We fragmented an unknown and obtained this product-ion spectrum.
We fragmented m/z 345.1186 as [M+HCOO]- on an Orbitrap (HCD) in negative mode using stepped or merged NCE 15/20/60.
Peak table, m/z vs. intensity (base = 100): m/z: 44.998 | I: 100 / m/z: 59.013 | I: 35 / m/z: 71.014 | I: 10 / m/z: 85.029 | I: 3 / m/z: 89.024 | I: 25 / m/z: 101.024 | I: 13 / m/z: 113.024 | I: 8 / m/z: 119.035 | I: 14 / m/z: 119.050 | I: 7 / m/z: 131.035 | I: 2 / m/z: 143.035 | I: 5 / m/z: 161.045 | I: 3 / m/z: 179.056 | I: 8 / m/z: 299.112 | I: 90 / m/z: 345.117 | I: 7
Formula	C14H20O7
Class	Organic oxygen compounds > Organooxygen compounds > Carbohydrates and carbohydrate conjugates
Name	Salidroside
Smiles	OCC1OC(OCCc2ccc(O)cc2)C(O)C(O)C1O
Reported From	Rhodiola rosea, Rhodiola sachalinensis, Rhodiola quadrifida, Rhodiola crenulata and 49 more
